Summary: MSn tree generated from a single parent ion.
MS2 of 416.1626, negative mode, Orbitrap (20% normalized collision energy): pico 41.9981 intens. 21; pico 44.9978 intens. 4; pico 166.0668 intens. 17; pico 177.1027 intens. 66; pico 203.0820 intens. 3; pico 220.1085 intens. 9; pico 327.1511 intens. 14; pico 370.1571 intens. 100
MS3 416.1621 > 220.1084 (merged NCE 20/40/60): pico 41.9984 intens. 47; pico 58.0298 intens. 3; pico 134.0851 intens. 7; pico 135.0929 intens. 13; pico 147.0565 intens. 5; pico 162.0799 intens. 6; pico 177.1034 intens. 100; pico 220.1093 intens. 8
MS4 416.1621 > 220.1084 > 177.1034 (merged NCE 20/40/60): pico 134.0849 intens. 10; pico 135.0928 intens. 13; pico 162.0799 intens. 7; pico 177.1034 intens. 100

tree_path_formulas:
C21H23FN3O5- -(C10H9FO3)-> C11H14N3O2- -(CHNO)-> C10H13N2O-
Which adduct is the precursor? [M+HCOO]-. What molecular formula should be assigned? C20H22FN3O3. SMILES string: CC(=O)Nc1c(C)cc(NC(=O)NC2COc3ccc(F)cc3C2)cc1C.
